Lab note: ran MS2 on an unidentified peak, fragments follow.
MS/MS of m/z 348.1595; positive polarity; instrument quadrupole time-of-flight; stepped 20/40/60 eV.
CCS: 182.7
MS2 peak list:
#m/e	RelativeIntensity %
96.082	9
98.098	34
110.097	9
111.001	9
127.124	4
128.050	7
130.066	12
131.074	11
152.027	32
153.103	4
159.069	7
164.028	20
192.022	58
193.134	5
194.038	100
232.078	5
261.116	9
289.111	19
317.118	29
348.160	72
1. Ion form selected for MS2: [M+H]+
2. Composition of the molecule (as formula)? C17H22ClN5O
3. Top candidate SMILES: c1ccc(Cl)c(-n2nnc(C(=O)N3CCC(CNC)CC3)c2C)c1
